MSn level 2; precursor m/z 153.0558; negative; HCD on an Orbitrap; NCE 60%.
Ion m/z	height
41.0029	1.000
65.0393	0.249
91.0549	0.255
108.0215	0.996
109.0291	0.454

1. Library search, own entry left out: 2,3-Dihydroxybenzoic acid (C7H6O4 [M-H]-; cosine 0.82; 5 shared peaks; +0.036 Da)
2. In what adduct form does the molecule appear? [M-H]-
3. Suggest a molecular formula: C8H10O3
